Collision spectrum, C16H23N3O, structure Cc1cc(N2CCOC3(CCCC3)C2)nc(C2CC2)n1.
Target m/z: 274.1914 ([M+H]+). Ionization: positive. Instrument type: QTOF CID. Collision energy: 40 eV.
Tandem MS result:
peak_mz = { 274.1918, 176.1190, 194.1293, 81.0701, 109.0766, 133.0770, 148.1002, 148.0874, 162.1034, 135.0922, 147.0796 };
abundance = { 1.000, 0.370, 0.134, 0.079, 0.077, 0.068, 0.054, 0.053, 0.049, 0.045, 0.041 };
